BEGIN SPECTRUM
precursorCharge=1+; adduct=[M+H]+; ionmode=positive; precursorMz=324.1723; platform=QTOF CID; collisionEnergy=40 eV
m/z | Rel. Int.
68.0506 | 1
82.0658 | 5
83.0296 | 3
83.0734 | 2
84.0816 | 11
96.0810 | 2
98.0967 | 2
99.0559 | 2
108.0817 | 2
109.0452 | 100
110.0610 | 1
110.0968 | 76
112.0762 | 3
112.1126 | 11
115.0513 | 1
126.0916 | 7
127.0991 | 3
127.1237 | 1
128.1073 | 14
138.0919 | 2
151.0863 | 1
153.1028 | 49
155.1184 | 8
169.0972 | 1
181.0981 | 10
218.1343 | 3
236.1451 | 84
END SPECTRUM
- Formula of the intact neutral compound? C16H22FN3O3
- Compound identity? {2-[(3S)-3-[(2-fluorophenyl)methoxy]piperidin-1-yl]propanoyl}urea
- Structure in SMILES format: CC(C(=O)NC(N)=O)N1CCCC(OCc2ccccc2F)C1
